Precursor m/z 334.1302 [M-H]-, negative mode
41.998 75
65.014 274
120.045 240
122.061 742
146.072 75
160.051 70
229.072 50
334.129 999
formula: C18H17N5O2
fragments: 122.061 C7H8NO-, 120.045 C7H6NO-, 41.998 CNO-
smiles: Cc1ccc(O)cc1Nc1ccnc(Nc2cccc(C(N)=O)c2)n1
name: Lck inhibitor 2
instrument: Orbitrap ID-X
collision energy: stepped or merged NCE 20/30/60
